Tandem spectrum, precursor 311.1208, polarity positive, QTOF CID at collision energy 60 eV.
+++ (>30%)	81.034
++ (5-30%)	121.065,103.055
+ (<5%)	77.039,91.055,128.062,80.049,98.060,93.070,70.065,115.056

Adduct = [M+H]+
Neutral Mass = 310.1129
Precursor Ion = C15H17F2N2O3+
Fragments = 121.065 C8H9O+; 81.034 C5H5O+; 77.039 C6H5+
Diagnostic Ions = 77.039 = phenyl
Formula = C15H16F2N2O3
Rdbe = 8
Groups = urea, benzene ring, furan
Smiles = O=C(NCCc1ccc(OC(F)F)cc1)NCc1ccco1
